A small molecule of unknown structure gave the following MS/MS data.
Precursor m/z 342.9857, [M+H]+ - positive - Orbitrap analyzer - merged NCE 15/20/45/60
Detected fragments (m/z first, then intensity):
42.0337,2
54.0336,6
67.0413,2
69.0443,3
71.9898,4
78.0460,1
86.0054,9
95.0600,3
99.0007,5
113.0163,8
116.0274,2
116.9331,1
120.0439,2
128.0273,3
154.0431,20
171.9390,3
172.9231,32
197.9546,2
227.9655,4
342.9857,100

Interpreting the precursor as [M+H]+ gives M = 342.9857 - 1.0073, i.e. 341.9784 Da.
Allowing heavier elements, C11H11BrN4O2S fits at -0.5 ppm (RDBE 8).
Observed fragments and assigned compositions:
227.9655 C8H7BrNO2+, loss of C3H5N3S
172.9231 C5H2BrO2+, loss of C6H10N4S
171.9390 C5H3BrNO+, loss of C6H9N3OS
154.0431 C6H8N3S+, loss of C5H4BrNO2
128.0273 C4H6N3S+, loss of C7H6BrNO2
113.0163 C4H5N2S+, loss of C7H7BrN2O2
99.0007 C3H3N2S+, loss of C8H9BrN2O2
69.0443 C3H5N2+, loss of C8H7BrN2O2S
54.0336 C3H4N+, loss of C8H8BrN3O2S
Substructures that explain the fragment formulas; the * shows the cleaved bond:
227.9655 *CC(C*)NC(=O)c1ccc(Br)o1
172.9231 *C(=O)c1ccc(Br)o1
154.0431 *C1CN(c2nnc(C)s2)C1
99.0007 *c1nnc(C)s1
The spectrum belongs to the C11H11BrN4O2S compound Cc1nnc(N2CC(NC(=O)c3ccc(Br)o3)C2)s1.
